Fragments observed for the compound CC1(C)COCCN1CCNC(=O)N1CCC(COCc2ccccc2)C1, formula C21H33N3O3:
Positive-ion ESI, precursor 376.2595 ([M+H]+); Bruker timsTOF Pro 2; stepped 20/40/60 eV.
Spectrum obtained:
30-100%: 91.055 [C7H7+],113.072 [C5H9N2O+],185.129 [C9H17N2O2+],261.160 [C15H21N2O2+],376.260 [C21H34N3O3+]
5-30%: 169.098 [C8H13N2O2+],192.139 [C12H18NO+]
0-5%: 139.087 [C7H11N2O+]
